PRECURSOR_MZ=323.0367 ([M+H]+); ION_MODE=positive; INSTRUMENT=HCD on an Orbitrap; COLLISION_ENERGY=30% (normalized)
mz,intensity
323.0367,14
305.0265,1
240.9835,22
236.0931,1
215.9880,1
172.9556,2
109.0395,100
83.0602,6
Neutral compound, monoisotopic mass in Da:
322.0291
What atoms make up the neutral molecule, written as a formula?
C13H11ClN4O2S
Q: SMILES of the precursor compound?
COc1ccc(Cl)c2sc(NC(=O)c3ccnn3C)nc12
